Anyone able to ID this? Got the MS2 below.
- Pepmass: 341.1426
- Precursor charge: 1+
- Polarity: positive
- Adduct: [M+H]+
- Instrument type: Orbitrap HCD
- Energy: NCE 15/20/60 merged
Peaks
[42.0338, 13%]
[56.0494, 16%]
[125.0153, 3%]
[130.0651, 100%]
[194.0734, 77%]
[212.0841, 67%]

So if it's [M+H]+, the molecule itself is 341.1426 - 1.0073 = 340.1353 Da.
Mass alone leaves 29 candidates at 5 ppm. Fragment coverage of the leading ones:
C17H22ClFN2O2 -0.2 ppm, 100%
C15H18F2N4O3 +1.8 ppm, 100%
C20H21ClN2O +3.2 ppm, 100%
C19H21N2O2P +3.7 ppm, 100%
NOTE: C20H21ClN2O and C15H18F2N4O3 tie on coverage -> reporting C20H21ClN2O (+3.2 ppm, RDBE 11)
Fragment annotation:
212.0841 C11H15ClNO+, loss of C9H7N
194.0734 C11H13ClN+, loss of C9H9NO
130.0651 C9H8N+, loss of C11H14ClNO; indolylmethyl (quinolinium)
56.0494 C3H6N+, loss of C17H16ClNO
42.0338 C2H4N+, loss of C18H18ClNO
It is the C20H21ClN2O compound drawn as c1(C2(O)CCN(Cc3c[nH]c4ccccc34)CC2)ccc(Cl)cc1.
Structural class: Phenylpiperidines
